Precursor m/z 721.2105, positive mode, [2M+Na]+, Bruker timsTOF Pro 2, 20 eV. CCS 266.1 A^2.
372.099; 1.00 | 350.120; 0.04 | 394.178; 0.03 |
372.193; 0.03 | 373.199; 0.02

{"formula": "C16H19N3O4S"}
